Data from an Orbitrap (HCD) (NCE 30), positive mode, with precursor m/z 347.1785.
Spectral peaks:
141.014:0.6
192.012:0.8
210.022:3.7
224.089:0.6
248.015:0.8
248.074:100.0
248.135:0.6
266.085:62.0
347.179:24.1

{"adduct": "[M+H]+", "formula": "C19H26N2O2S", "smiles": "Cc1sc2ccn(CC(C)C)c(=O)c2c1C(=O)N1CCCCCC1", "name": "3-(AZEPANE-1-CARBONYL)-2-METHYL-5-(2-METHYLPROPYL)-4H,5H-THIENO[3,2-C]PYRIDIN-4-ONE"}
